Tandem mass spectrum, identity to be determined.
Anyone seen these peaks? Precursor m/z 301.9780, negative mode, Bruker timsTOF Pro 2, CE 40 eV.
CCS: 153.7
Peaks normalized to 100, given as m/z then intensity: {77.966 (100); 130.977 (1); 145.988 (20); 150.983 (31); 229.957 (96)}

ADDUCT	[M-H]-
NEUTRAL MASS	302.9847
FRAGMENTS	229.957 C5H3F3NO2S2-; 150.983 C5H2F3S-; 77.966 NO2S-
FORMULA	C8H8F3NO4S2
RDBE	4
SMILES	C(=O)(O)CCNS(=O)(=O)c1ccc(C(F)(F)F)s1
